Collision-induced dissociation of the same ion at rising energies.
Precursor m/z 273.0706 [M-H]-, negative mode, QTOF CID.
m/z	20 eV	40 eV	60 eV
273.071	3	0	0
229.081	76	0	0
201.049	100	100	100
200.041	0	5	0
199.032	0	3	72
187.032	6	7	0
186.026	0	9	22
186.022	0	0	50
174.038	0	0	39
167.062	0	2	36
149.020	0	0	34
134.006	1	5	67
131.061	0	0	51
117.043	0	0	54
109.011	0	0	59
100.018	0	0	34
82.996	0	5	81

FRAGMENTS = 229.081 C13H13N2S-; 201.049 C11H9N2S-; 199.032 C11H7N2S-; 186.026 C10H6N2S-; 131.061 C8H7N2-; 109.011 C6H5S-; 100.018 C7H2N-; 82.996 C4H3S-
FORMULA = C14H14N2O2S
SMILES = CC(C)c1nc(C=Cc2cccs2)ncc1C(=O)O
